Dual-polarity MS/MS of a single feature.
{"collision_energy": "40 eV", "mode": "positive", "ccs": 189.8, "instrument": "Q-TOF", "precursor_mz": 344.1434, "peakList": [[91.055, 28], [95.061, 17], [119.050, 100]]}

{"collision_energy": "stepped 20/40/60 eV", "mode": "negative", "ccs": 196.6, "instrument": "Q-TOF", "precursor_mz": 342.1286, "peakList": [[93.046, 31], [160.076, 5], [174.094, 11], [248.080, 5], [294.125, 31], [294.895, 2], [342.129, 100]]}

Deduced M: 343.1361 from 344.1434 as [M+H]+; 343.1359 from 342.1286 as [M-H]-.
Formula: C18H21N3O2S
Fragments: from the [M+H]+ precursor, 119.050 C8H7O+, 95.061 C5H7N2+, 91.055 C7H7+
Smiles: CSCCC(NC(=O)c1cccc(C)c1)C(=O)Nc1cccnc1
